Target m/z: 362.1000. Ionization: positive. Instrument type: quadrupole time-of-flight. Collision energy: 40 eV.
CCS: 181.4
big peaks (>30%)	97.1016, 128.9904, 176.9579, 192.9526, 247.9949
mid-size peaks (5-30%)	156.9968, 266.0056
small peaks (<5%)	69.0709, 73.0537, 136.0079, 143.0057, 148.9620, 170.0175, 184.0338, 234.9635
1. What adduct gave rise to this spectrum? [M+H]+
2. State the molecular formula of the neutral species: C16H21ClFNO3S
3. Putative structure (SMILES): CC1CCCCC1N(C)C(=O)CS(=O)(=O)c1ccc(F)c(Cl)c1
